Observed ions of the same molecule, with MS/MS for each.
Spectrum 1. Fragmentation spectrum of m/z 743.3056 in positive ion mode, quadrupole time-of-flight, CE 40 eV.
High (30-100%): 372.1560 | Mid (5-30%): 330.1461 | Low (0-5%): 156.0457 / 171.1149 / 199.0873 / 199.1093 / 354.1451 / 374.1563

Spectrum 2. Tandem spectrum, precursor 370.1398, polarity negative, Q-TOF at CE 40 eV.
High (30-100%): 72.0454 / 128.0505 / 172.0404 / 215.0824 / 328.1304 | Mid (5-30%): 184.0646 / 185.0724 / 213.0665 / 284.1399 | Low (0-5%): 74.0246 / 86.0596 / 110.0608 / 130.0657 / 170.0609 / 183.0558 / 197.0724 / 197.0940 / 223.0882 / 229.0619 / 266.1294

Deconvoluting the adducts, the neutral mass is 371.1492 from 743.3056 as [2M+H]+, 371.1471 from 370.1398 as [M-H]-.
Formula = C19H21N3O5
Fragments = from the [2M+H]+ precursor, 372.1560 C19H22N3O5+, 330.1461 C17H20N3O4+, 199.1093 C9H15N2O3+
Smiles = c12ccc(C(=O)N3CCOC(CN(CC(=O)O)C(C)=O)C3)cc1cccn2
